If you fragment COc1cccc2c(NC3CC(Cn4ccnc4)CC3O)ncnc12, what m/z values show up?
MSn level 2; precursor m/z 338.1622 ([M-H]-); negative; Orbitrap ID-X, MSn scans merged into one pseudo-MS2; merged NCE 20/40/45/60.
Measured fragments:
338.162  1.00 (C18H20N5O2-); 186.067  0.36 (C10H8N3O-); 174.067  0.37 (C9H8N3O-); 172.051  0.03 (C9H6N3O-); 160.052  0.12 (C8H6N3O-); 159.044  0.71 (C8H5N3O-); 158.036  0.06 (C8H4N3O-); 142.041  0.02 (C8H4N3-); 132.033  0.10; 117.046  0.08 (C7H5N2-); 105.022  0.02; 89.027  0.04 (C6H3N-); 83.050  0.03 (C5H7O-); 67.030  0.42 (C3H3N2-)
